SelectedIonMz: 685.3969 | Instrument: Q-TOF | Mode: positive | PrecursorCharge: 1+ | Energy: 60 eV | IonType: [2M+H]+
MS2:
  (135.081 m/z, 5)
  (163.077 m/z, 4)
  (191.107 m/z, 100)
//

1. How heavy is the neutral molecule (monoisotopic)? 342.1943
2. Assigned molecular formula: C20H26N2O3
3. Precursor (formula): C40H53N4O6+
4. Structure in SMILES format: CCOc1cc(CNCc2noc3c2CCCC3)c2c(c1)CC(C)O2
